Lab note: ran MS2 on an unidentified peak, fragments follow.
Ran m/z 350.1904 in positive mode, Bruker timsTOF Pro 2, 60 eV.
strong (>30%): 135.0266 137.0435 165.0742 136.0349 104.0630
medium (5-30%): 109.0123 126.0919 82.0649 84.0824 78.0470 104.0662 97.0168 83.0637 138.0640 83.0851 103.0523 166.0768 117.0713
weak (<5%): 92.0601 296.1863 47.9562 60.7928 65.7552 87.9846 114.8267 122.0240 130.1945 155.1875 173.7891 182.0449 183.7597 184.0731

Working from [M+H]+: M = 350.1904 - 1.0073 = 349.1831 Da.
Formula: C18H27N3O2S, +2.1 ppm, RDBE 7 (one of 39 candidates at 10 ppm).
Given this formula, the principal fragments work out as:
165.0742 C10H13S+, loss of C8H15N3O2
137.0435 C8H9S+, loss of C10H19N3O2
136.0349 C8H8S+, loss of C10H20N3O2
135.0266 C8H7S+, loss of C10H21N3O2
126.0919 C7H12NO+, loss of C11H16N2OS
109.0123 C6H5S+, loss of C12H23N3O2
104.0630 C8H8+, loss of C10H20N3O2S
84.0824 C5H10N+, loss of C13H18N2O2S; tetrahydropyridinium (piperidine type)
82.0649 C5H8N+, loss of C13H20N2O2S
The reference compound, CCSc1ccc(C(C)NC(=O)N2CCC(CC(N)=O)CC2)cc1, has the formula C18H27N3O2S.
